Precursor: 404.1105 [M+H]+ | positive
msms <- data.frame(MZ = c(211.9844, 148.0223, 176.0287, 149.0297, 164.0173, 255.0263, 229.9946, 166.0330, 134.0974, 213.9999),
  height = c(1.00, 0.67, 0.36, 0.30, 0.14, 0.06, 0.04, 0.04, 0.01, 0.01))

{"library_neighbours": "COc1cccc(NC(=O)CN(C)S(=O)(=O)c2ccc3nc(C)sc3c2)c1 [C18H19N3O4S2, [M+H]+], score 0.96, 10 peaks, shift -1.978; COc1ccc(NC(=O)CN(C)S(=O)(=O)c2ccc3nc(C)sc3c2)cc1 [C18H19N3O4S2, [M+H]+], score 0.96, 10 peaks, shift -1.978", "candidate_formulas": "C12H19ClN9O3P (-1.2 ppm), C19H21N3O3S2 (+2.0 ppm), C17H26NO4PS2 (-2.1 ppm), C14H23ClFNO9 (-3.3 ppm), C14H26ClNO8S (-8.8 ppm); 172 CHNOPSFCl formulas within 10 ppm", "formula": "C19H21N3O3S2", "fragments": "211.9844 C8H6NO2S2+; 149.0297 C8H7NS+; 148.0223 C8H6NS+", "groups": "amide; sulfonamide; benzene ring; thiazole", "smiles": "Cc1ccc(C)c(NC(=O)CN(C)S(=O)(=O)c2ccc3nc(C)sc3c2)c1", "instrument": "Bruker timsTOF Pro 2", "collision_energy": "40 eV", "ccs": "200.0"}
